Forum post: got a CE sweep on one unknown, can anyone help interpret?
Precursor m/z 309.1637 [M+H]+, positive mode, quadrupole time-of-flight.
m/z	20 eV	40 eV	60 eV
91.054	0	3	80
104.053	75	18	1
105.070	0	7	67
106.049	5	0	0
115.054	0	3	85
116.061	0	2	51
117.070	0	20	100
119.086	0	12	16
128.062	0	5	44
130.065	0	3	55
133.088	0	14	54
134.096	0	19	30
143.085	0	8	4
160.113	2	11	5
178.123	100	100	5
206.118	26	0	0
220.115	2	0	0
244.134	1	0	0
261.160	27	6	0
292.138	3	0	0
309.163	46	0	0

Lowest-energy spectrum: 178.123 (C11H16NO+) on top. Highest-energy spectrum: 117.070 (C9H9+) on top.
Determine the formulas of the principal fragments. 261.160 C15H21N2O2+; 206.118 C12H16NO2+; 178.123 C11H16NO+; 160.113 C11H14N+; 134.096 C9H12N+; 133.088 C9H11N+; 130.065 C9H8N+; 128.062 C10H8+
Which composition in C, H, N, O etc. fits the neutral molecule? C16H24N2O2S
Elucidated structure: CSCCC(N)C(=O)N1CCOC(c2ccccc2C)C1
